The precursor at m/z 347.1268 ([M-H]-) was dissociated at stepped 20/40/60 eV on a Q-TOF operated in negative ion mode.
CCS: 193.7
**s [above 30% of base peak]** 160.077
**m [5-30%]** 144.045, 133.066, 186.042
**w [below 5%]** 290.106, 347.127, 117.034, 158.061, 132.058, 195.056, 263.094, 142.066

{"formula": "C18H16N6O2", "smiles": "CN(Cc1cc2ccccc2o1)C(=O)Nc1cnn(-c2ncccn2)c1"}
